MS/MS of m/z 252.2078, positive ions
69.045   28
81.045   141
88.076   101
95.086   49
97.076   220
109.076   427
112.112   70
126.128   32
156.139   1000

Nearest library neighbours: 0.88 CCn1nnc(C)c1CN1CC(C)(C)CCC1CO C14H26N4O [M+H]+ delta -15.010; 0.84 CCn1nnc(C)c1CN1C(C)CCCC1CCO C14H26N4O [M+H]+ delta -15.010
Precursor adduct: [M+H]+
Possible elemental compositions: C11H26FN3O2 (-1.5 ppm), C14H25N3O (+3.0 ppm), C7H22FN9 (+9.2 ppm)
Suggest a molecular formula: C14H25N3O
Suggested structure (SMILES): CCn1ccnc1CN1CC(C)(C)CCC1CO
Structure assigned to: {1-[(1-ethyl-1H-imidazol-2-yl)methyl]-5,5-dimethylpiperidin-2-yl}methanol
MS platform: Bruker timsTOF Pro 2
Energy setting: 40 eV
